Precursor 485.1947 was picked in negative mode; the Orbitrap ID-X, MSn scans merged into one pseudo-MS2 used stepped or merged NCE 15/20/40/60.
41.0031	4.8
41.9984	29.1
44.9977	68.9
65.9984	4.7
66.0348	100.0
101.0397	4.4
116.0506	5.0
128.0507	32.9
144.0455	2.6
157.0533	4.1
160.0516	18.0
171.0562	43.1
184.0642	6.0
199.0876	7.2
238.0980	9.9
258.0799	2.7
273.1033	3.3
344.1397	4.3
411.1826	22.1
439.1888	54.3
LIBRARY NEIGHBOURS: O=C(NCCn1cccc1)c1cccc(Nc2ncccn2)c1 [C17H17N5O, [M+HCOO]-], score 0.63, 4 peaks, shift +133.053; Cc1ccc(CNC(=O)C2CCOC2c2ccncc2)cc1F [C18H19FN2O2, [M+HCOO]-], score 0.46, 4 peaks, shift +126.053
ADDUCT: [M+HCOO]-
NEUTRAL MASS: 440.1961
CANDIDATE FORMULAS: C16H32F4N2O5S (-0.7 ppm), C25H24N6O2 (+1.0 ppm), C14H26F6N6O3 (-1.3 ppm), C21H32N2O6S (-3.7 ppm); 84 CHNOPSFCl formulas within 5 ppm
FORMULA: C25H24N6O2
FRAGMENTS: 439.1888 C25H23N6O2-; 199.0876 C12H11N2O-; 184.0642 C11H8N2O-; 171.0562 C10H7N2O-; 160.0516 C8H6N3O-; 128.0507 C9H6N-; 66.0348 C4H4N-; 41.9984 CNO-
SMILES: COc1ccc2[nH]cc(CCNC(=O)c3nnn(Cc4ccccc4)c3-n3cccc3)c2c1
